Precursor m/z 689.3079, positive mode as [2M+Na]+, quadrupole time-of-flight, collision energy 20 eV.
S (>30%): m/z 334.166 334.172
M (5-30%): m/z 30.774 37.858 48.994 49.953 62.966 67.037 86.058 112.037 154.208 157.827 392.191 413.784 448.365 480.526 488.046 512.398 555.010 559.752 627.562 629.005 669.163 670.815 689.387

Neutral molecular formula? C19H19N5O. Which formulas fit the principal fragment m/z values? 86.058 C4H8NO+, 67.037 C2H6NNa+, 48.994 CNNa+. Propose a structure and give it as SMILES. n1cc(C(=O)N2CCCC(C)c3ccccc32)ccc1-n1cncn1. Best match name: 5-methyl-1-[6-(1H-1,2,4-triazol-1-yl)pyridine-3-carbonyl]-2,3,4,5-tetrahydro-1H-1-benzazepine.
